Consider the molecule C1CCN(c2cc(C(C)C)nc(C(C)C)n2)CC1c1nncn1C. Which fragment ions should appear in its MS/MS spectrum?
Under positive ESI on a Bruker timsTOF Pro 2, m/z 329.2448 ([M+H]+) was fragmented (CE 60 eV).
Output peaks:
strong (>30%): 150.1032 [C8H12N3+] 218.1657 [C13H20N3+] 230.1656 [C14H20N3+]
medium (5-30%): 110.0717 [C5H8N3+] 134.0719 [C7H8N3+] 135.0794 [C7H9N3+] 136.0872 [C7H10N3+] 164.1188 [C9H14N3+] 192.1496 [C11H18N3+] 202.1343 [C12H16N3+] 203.1410 [C12H17N3+] 216.1492 [C13H18N3+] 246.1965 [C15H24N3+] 313.2135 [C17H25N6+]
CCS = 181.0
